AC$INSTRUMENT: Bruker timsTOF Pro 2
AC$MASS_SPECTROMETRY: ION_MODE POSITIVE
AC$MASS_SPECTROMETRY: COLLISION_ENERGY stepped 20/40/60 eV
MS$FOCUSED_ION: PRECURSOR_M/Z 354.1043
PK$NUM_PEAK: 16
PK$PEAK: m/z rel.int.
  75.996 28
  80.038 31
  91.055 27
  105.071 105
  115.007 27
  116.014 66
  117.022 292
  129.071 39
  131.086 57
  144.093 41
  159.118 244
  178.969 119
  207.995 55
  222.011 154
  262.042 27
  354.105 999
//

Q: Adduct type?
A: [M+H]+
Q: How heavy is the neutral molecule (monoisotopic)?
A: 353.0965
Q: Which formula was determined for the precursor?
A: C16H21ClN3O2S+
Q: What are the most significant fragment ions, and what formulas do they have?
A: 178.969 C4H4ClN2O2S+; 159.118 C12H15+; 117.022 C4H6ClN2+
Q: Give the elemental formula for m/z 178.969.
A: C4H4ClN2O2S+
Q: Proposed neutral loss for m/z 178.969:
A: C12H17N
Q: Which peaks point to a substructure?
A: 91.055 = benzyl/tropylium
Q: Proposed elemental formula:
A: C16H20ClN3O2S
Q: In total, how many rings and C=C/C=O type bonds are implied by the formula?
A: 8
Q: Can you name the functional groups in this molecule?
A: sulfonamide, benzene ring, pyrrolidine, pyrazole, aryl chloride
Q: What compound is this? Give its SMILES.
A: C1C(c2ccccc2C)CC(C)N1S(=O)(=O)c1c(Cl)cnn1C
